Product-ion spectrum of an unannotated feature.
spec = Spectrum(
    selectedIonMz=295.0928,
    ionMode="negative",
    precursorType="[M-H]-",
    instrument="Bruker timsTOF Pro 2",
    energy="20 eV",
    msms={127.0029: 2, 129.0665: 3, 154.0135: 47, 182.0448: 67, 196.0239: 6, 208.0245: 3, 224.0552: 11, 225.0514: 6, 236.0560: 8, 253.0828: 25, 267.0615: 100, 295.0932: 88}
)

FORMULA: C14H17FN2O2S
GROUPS: amide; thioether; benzene ring; aryl fluoride
SMILES: CC(=O)NCCC(=O)NC1CCSc2c(F)cccc21
